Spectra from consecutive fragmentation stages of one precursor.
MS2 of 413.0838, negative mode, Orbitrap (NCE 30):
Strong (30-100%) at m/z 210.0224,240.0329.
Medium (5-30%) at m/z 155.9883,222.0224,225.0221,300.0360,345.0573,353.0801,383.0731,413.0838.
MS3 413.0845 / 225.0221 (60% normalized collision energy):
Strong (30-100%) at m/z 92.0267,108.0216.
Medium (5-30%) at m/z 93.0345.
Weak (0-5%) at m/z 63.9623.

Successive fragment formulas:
C17H21N2O6S2-, minus C7H12N2O2S gives C10H9O4S-
Ionized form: [M-H]-. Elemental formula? C17H22N2O6S2. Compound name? Apratastat. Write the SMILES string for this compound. CC1(C)SCCN(S(=O)(=O)c2ccc(OCC#CCO)cc2)C1C(=O)NO.
